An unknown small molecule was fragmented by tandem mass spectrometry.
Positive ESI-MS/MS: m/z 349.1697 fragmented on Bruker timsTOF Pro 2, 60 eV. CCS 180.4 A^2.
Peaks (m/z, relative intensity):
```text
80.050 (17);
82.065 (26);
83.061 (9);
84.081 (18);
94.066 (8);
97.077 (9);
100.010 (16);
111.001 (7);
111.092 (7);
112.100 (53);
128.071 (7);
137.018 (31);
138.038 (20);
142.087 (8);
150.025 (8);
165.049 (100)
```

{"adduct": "[M+H]+", "formula": "C17H24N4O2S", "name": "methyl 2-[4-({6-cyclopropylimidazo[2,1-b][1,3]thiazol-5-yl}methyl)-1,4-diazepan-1-yl]acetate", "smiles": "C1CCN(CC(=O)OC)CCN1Cc1c(C2CC2)nc2sccn12"}
